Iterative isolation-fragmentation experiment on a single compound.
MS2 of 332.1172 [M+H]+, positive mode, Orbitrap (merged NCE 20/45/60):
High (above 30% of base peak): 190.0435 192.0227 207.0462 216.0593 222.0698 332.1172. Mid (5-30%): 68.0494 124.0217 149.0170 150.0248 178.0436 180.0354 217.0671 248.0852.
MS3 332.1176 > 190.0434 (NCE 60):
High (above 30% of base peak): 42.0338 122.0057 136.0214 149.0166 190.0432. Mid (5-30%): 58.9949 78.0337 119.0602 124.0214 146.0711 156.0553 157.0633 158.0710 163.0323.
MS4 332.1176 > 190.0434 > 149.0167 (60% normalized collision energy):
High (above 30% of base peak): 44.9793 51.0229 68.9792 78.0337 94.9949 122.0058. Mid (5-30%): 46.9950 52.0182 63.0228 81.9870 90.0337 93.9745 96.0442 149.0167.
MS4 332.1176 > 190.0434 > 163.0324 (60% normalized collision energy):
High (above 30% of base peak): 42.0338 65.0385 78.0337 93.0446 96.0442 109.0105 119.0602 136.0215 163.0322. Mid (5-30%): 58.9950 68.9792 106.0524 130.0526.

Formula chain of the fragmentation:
C15H18N5O2S+ -(C6H10N2O2)-> C9H8N3S+ -(C2H3N)-> C7H5N2S+
C15H18N5O2S+ -(C6H10N2O2)-> C9H8N3S+ -(CHN)-> C8H7N2S+
FORMULA	C15H17N5O2S
SMILES	COC1CC(c2nnc(C)o2)N(c2ncnc3sc(C)cc23)C1
